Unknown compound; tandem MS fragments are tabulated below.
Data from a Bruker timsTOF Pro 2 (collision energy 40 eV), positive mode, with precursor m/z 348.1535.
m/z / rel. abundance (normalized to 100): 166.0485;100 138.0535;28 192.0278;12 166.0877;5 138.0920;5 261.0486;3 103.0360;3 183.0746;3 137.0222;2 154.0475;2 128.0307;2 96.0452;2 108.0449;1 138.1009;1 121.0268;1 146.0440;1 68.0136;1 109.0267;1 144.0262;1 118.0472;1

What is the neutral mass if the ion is [M+H]+? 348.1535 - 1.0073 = 347.1462 Da.
Elemental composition C15H20F3N3O3 (+1.6 ppm, RDBE 6), picked from 61 formulas within 10 ppm.
How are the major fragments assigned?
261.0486 C10H8F3N2O3+, loss of C5H13N
192.0278 C7H5F3NO2+, loss of C8H16N2O
166.0485 C6H7F3NO+, loss of C9H14N2O2
138.0535 C5H7F3N+, loss of C10H14N2O3
103.0360 C5H5F2+, loss of C10H16FN3O3
Here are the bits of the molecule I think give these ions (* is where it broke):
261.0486 *C(=O)C1CN(C(=O)c2cc(*)no2)CC1C(F)(F)F
192.0278 *C(=O)C1CN(C(*)=O)CC1C(F)(F)F
138.0535 *C1CN(*)CC1C(F)(F)F
Final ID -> C(=O)(c1cc(C(CC)CC)no1)N1CC(C(N)=O)C(C(F)(F)F)C1 | C15H20F3N3O3
